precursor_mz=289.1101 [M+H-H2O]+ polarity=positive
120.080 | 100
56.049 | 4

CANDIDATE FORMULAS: C16H19ClN2O2 (-0.4 ppm), C9H18F4N4OS (-1.2 ppm), C8H21Cl2FN6O (-1.3 ppm), C14H15FN4O3 (+1.9 ppm), C12H17F3N4S (+2.6 ppm); 21 CHNOPSFCl formulas within 5 ppm
FORMULA: C16H19ClN2O2
SMILES: Cn1cccc1C(O)CCNC(=O)Cc1ccccc1Cl
INSTRUMENT: Orbitrap ID-X
COLLISION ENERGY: NCE 20%
